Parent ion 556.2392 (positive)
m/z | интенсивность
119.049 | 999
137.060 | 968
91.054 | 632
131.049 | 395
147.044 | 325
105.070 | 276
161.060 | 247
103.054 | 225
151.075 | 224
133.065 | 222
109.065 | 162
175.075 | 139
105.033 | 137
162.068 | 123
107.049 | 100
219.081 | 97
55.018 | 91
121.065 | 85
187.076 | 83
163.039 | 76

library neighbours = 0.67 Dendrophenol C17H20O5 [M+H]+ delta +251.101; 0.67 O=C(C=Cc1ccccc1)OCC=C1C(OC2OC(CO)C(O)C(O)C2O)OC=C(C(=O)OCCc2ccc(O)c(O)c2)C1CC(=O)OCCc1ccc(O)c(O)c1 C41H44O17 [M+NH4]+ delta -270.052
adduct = [M+NH4]+
neutral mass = 538.2050
candidate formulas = C22H45Cl2O6PS (+0.4 ppm), C27H39Cl2F3OS (+0.6 ppm), C26H34O12 (+0.6 ppm), C24H40Cl2F4O2S (-1.6 ppm), C29H32F2N4S2 (+3.2 ppm); 229 CHNOPSFCl formulas within 5 ppm
formula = C26H34O12
diagnostic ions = 91.054 = benzyl/tropylium
groups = phenol, alcohol, methoxy, glycoside, benzene ring
smiles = COc1ccc(C(OC2OC(CO)C(O)C(O)C2O)C(CO)Oc2ccc(C=CCO)cc2OC)cc1O
instrument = Orbitrap ID-X
collision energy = NCE 60%
